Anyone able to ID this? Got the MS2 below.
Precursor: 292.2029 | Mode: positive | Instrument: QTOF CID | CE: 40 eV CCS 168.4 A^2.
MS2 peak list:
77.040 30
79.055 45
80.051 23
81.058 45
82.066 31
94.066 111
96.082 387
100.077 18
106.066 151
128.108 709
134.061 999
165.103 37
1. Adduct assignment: [M+H]+
2. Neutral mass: 291.1947
3. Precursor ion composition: C16H26N3O2+
4. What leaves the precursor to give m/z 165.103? C7H13NO
5. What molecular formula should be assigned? C16H25N3O2
6. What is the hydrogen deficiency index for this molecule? 6
7. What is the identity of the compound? N-{[(2S,4S)-4-methoxy-1-methylpyrrolidin-2-yl]methyl}-N-methyl-2-(6-methylpyridin-3-yl)acetamide
8. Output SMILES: COC1CC(CN(C)C(=O)Cc2ccc(C)nc2)N(C)C1
